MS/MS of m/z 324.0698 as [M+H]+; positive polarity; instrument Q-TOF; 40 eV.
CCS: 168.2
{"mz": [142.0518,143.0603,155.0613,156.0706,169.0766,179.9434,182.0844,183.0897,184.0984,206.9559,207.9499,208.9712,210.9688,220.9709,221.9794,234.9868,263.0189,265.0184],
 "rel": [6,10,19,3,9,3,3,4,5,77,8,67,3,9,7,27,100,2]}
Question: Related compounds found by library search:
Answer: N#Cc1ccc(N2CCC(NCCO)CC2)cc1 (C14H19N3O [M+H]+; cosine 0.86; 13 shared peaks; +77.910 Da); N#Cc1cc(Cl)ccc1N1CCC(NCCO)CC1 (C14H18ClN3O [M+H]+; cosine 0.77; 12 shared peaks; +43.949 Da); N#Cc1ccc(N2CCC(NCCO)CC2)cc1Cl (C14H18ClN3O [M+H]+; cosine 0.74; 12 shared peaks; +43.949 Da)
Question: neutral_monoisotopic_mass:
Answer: 323.0633
Question: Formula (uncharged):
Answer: C14H18BrN3O
Question: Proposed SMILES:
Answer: C1(NCCO)CCN(c2ccc(C#N)cc2Br)CC1
